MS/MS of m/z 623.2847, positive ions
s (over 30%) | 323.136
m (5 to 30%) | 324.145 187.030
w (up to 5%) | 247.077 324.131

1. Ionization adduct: [2M+Na]+
2. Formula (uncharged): C17H20N2O3
3. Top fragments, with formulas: 323.136 C17H20N2NaO3+
4. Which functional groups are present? amide; benzene ring
5. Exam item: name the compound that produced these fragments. N-(3-{[5-(propan-2-yl)-1,3-oxazol-2-yl]methoxy}phenyl)cyclopropanecarboxamide
6. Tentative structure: CC(C)c1cnc(COc2cccc(NC(=O)C3CC3)c2)o1
7. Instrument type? Bruker timsTOF Pro 2
8. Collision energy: 40 eV
9. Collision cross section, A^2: 241.4
